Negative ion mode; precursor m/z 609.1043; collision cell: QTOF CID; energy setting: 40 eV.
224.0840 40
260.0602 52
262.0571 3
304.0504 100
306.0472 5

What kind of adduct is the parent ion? [2M-H]-
What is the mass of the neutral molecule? 305.0567
Based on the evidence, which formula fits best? C14H12ClN3O3
Give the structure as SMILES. O=C(O)c1cc(Cl)cc(NC(=O)c2cc(C3CC3)[nH]n2)c1
